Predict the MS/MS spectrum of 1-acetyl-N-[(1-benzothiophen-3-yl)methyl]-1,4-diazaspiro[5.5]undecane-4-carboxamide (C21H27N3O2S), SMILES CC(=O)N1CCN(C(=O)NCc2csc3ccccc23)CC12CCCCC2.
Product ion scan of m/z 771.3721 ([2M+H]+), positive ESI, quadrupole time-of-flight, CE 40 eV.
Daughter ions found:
142.0437 5
147.0233 6
147.0276 48 C9H7S+
197.1656 100 C11H21N2O+
